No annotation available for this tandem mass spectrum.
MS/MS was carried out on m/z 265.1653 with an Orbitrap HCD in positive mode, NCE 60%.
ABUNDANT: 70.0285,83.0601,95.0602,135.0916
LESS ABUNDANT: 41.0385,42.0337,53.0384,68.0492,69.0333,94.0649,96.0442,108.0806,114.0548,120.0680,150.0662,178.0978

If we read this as [M+H]+, the neutral should be 265.1653 - 1.0073 = 264.1580 Da.
Even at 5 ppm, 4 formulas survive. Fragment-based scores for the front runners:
C8H21ClN8 +1.0 ppm, 38%
C13H20N4O2 -2.3 ppm, 96%
C12H24O6 +2.8 ppm, 5%
m/z 70.0285 fits C3H4NO+ from C13H20N4O2 but has no sub-formula in C8H21ClN8.
best_formula=C13H20N4O2 ppm_error=-2.3 rdbe=6
So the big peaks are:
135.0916 C8H11N2+, loss of C5H10N2O2
95.0602 C5H7N2+, loss of C8H14N2O2
83.0601 C4H7N2+, loss of C9H14N2O2
70.0285 C3H4NO+, loss of C10H17N3O
42.0337 C2H4N+, loss of C11H17N3O2
Substructures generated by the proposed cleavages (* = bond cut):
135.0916 *CCC(C*)n1cc(C)cn1
95.0602 *C(*)n1cc(C)cn1
83.0601 *n1cc(C)cn1
Best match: Cc1cnn(C2CCN(C(=O)N3CCOCC3)C2)c1 [C13H20N4O2]
